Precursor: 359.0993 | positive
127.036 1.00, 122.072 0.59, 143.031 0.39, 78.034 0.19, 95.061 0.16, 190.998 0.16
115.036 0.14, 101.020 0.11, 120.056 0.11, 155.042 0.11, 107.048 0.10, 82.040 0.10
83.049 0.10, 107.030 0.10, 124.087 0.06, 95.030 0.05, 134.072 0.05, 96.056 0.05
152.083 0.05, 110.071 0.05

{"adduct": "[M+H]+", "neutral_mass": "358.0911", "candidate_formulas": "C24H16ClF (-1.2 ppm), C14H22ClF2O4P (+2.2 ppm), C14H16F2N4O3S (+2.5 ppm), C10H23N4O4PS2 (+6.1 ppm), C12H16ClFN8S (+8.1 ppm); 120 CHNOPSFCl formulas within 10 ppm", "formula": "C14H16F2N4O3S", "precursor_ion": "C14H17F2N4O3S+", "fragments": "190.998 C7H5F2O2S+, 127.036 C7H5F2+, 122.072 C6H8N3+, 115.036 C6H5F2+, 107.030 C7H4F+, 83.049 C5H7O+, 82.040 C3H4N3+, 78.034 C5H4N+", "smiles": "Cc1cc(S(=O)(=O)NCC2CCOC2c2ncn[nH]2)c(F)cc1F", "instrument": "Bruker timsTOF Pro 2", "collision_energy": "60 eV", "ccs": "176.9"}
